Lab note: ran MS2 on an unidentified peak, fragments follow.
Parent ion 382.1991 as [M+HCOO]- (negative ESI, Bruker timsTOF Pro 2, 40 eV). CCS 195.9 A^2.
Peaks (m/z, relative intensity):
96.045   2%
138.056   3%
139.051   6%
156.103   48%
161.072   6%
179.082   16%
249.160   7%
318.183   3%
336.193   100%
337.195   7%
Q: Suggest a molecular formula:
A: C17H27N3O4
Q: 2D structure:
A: CCC1(C(=O)NCC2CC(c3nc(C)no3)CC2O)CCOCC1
